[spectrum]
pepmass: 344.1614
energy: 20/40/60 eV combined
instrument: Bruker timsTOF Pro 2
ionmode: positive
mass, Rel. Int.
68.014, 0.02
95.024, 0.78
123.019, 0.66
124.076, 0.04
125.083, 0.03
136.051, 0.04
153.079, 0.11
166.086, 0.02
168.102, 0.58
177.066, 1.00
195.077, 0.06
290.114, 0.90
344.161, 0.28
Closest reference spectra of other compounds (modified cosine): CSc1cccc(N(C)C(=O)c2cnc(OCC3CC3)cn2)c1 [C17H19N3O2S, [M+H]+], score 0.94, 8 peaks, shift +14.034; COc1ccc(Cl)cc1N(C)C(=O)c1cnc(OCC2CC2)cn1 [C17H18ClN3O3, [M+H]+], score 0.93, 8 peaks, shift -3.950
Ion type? [M+H]+
Computed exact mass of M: 343.1532
Formulas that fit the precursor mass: C18H21N3O4 (+2.7 ppm), C16H18FN7O (-4.6 ppm), C16H20F3N3O2 (+9.8 ppm); 51 CHNOPSFCl formulas within 10 ppm
Which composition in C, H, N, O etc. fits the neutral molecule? C18H21N3O4
Formula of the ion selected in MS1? C18H22N3O4+
Major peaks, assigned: 290.114 C14H16N3O4+, 177.066 C9H9N2O2+, 168.102 C9H14NO2+, 153.079 C8H11NO2+, 136.051 C6H6N3O+, 124.076 C7H10NO+, 123.019 C5H3N2O2+, 95.024 C4H3N2O+
Substructure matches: amide; methoxy; benzene ring
Proposed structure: O=C(c1cnc(OCC2CC2)cn1)N(C)c1cc(OC)cc(OC)c1
